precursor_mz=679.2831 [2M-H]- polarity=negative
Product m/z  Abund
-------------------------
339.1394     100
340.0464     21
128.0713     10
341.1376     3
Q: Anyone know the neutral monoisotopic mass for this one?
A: 340.1457
Q: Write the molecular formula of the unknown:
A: C16H24N2O4S
Q: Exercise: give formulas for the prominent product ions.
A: 128.0713 C6H10NO2-
Q: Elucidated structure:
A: Cc1cccc(C)c1CCNS(=O)(=O)N1CCC(C(=O)O)CC1
Q: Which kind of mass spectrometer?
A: Bruker timsTOF Pro 2
Q: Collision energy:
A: 40 eV
Q: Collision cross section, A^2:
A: 262.9
